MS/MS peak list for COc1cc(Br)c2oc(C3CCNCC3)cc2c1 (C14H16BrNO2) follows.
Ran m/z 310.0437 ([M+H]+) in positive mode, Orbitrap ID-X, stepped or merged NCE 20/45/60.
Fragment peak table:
+++, above 30% of base peak: 82.065 [C5H8N+]	214.971	310.044 [C14H17BrNO2+]
++, 5-30%: 42.034 [C2H4N+]	55.054 [C4H7+]	56.050 [C3H6N+]	84.081 [C5H10N+]	95.073	96.081	108.057	186.976
+, below 5%: 94.065
